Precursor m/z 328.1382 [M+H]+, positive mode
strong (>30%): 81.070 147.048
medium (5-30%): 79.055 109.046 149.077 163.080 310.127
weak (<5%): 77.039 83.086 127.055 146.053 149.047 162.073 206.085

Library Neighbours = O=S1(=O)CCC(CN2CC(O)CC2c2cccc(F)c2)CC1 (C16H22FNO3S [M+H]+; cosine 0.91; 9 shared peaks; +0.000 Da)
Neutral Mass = 327.1304
Formula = C16H22FNO3S
Precursor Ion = C16H23FNO3S+
Fragments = 310.127 C16H21FNO2S+, 162.073 C10H9FN+, 149.077 C10H10F+, 147.048 C6H11O2S+, 109.046 C7H6F+, 83.086 C6H11+, 81.070 C6H9+, 79.055 C6H7+
Smiles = O=S1(=O)CCC(CN2CC(O)CC2c2ccc(F)cc2)CC1
Instrument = Bruker timsTOF Pro 2
Collision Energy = 40 eV
Ccs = 176.4
